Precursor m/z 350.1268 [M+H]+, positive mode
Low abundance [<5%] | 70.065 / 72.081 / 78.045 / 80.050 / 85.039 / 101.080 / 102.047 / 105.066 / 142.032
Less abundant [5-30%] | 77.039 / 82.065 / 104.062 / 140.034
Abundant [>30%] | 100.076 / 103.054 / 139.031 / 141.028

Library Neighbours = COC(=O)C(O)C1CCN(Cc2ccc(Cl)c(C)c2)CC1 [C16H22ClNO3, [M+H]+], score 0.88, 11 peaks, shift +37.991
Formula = C17H20ClN3O3
Precursor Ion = C17H21ClN3O3+
Rdbe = 9
Groups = amide, benzene ring, morpholine, aryl chloride
Name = 2-(2-chloro-3-methylphenyl)-1-[(2R,3S)-2-methyl-3-(3-methyl-1,2,4-oxadiazol-5-yl)morpholin-4-yl]ethan-1-one
Smiles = Cc1noc(C2C(C)OCCN2C(=O)Cc2cccc(C)c2Cl)n1
Instrument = Bruker timsTOF Pro 2
Collision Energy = 60 eV
Ccs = 177.1
